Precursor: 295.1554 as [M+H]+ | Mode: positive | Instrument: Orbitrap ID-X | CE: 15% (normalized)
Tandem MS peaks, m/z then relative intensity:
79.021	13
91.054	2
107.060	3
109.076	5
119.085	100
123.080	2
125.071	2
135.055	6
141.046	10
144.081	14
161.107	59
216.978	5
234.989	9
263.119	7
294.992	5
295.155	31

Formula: C17H18N4O
Smiles: CC(c1cnccn1)c1nc(C(C)(C)c2ccccc2)no1
